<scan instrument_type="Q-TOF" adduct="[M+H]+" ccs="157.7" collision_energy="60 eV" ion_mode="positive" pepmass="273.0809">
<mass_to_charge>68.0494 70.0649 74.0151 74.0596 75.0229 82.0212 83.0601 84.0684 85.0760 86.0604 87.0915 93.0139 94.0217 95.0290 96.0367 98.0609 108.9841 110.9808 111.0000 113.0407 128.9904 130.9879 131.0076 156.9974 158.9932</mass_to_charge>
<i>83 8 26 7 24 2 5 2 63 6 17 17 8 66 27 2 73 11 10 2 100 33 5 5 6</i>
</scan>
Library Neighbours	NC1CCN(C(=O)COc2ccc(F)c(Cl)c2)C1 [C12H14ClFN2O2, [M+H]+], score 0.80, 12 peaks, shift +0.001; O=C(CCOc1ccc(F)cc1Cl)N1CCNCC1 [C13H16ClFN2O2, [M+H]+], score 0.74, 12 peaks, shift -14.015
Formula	C12H14ClFN2O2
Precursor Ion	C12H15ClFN2O2+
Fragments	128.9904 C6H3ClF+, 108.9841 C6H2Cl+, 95.0290 C6H4F+, 85.0760 C4H9N2+, 68.0494 C4H6N+
Smiles	O=C(COc1ccc(F)cc1Cl)N1CCNCC1
